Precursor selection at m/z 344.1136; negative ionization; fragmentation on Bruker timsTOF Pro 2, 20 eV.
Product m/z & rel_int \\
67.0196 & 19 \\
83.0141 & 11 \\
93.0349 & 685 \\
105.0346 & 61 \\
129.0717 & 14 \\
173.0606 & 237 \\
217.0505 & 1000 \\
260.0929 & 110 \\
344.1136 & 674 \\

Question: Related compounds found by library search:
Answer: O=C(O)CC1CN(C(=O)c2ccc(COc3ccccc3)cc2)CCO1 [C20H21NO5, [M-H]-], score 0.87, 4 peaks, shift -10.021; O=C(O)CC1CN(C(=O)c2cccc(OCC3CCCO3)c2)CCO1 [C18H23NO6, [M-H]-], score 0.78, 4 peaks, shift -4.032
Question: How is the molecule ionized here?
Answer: [M-H]-
Question: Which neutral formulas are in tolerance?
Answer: C10H23N3O8S (+0.8 ppm), C18H19NO6 (-1.0 ppm), C11H16FN7O5 (+3.4 ppm); 67 CHNOPSFCl formulas within 10 ppm
Question: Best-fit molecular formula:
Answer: C18H19NO6
Question: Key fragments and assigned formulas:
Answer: 217.0505 C12H9O4-; 173.0606 C11H9O2-; 93.0349 C6H5O-
Question: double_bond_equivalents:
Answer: 10
Question: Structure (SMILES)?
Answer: O=C(O)CC1CN(C(=O)c2occc2COc2ccccc2)CCO1
